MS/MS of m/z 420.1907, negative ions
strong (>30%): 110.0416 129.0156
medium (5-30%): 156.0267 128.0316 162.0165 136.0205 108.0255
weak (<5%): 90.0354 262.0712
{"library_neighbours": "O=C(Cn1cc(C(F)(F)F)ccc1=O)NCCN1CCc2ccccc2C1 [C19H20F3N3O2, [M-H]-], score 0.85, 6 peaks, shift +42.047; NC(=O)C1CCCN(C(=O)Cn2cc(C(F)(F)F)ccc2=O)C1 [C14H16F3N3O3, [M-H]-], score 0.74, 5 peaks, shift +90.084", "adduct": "[M-H]-", "neutral_mass": "421.1977", "candidate_formulas": "C16H34ClF2N3O3S (+0.5 ppm), C22H26F3N3O2 (+0.6 ppm), C11H32ClN9O4S (-1.6 ppm); 110 CHNOPSFCl formulas within 10 ppm", "formula": "C22H26F3N3O2", "precursor_ion": "C22H25F3N3O2-", "smiles": "CC1CCCN(Cc2ccccc2CNC(=O)Cn2cc(C(F)(F)F)ccc2=O)C1", "instrument": "Bruker timsTOF Pro 2", "collision_energy": "60 eV", "ccs": "199.4"}
